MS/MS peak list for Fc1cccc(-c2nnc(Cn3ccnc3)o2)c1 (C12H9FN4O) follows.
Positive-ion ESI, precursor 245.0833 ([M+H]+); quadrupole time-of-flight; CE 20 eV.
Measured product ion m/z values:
#ProductMz|Relative intensity|Ion
81.0456|0.133|
101.0395|0.027|
121.0453|0.369|
123.0247|0.461|
124.0512|0.045|
177.0464|0.439|C9H6FN2O+
245.0839|1.000|C12H10FN4O+
Ion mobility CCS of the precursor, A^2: 160.8
